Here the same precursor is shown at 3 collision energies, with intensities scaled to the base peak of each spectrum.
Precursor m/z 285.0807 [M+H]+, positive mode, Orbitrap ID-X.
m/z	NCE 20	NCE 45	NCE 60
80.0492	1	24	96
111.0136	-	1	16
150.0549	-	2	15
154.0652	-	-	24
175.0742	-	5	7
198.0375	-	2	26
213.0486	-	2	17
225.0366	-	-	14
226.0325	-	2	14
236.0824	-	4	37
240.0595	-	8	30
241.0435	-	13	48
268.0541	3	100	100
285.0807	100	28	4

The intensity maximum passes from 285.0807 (C14H13N4OS+) at low energy to 268.0541 (C14H10N3OS+) at high energy.
- What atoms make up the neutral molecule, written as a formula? C14H12N4OS
- Structure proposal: n1c(N)[nH]c2ccc(C)c(Sc3ccncc3)c2c1=O
- What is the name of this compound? Nolatrexed
